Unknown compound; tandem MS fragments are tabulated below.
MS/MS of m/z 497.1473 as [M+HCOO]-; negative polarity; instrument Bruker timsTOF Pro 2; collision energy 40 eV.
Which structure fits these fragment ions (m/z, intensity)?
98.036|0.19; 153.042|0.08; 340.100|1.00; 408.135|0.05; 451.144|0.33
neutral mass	452.1494
fragments	451.144 C20H25Cl2N6O2-, 340.100 C16H20Cl2N3O-, 153.042 C5H5N4O2-, 98.036 C3H4N3O-
formula	C20H26Cl2N6O2
rdbe	10
groups	tertiary amine, urea, benzene ring, piperidine, pyrrolidine, aryl chloride
smiles	Cn1c(CNC(=O)N2CCCC3(CCN(Cc4ccc(Cl)c(Cl)c4)C3)C2)n[nH]c1=O
